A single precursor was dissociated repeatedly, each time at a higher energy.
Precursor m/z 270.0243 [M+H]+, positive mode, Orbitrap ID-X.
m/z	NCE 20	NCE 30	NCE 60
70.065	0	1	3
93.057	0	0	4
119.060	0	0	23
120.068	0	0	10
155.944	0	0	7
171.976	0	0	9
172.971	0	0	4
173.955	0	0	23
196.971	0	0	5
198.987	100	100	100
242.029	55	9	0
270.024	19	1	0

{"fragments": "242.029 C9H13BrN3+, 198.987 C7H8BrN2+, 119.060 C7H7N2+", "formula": "C10H12BrN3O", "smiles": "CC1C(=O)NCCN1c1ccc(Br)cn1"}
